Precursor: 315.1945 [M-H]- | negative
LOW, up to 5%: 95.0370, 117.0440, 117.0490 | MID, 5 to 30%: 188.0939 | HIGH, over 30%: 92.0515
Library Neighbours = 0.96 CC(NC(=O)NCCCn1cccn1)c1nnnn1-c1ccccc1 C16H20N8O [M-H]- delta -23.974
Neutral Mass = 316.2012
Candidate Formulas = C16H24N6O (+2.0 ppm), C15H28F4O2 (-2.4 ppm), C14H29N4O2P (-3.3 ppm), C16H32N2S2 (+3.4 ppm); 16 CHNOPSFCl formulas within 10 ppm
Formula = C16H24N6O
Groups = urea, benzene ring
Smiles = CCC(C)(CC)NC(=O)NC(C)c1nnnn1-c1ccccc1
Instrument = Bruker timsTOF Pro 2
Collision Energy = 40 eV
Ccs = 178.6
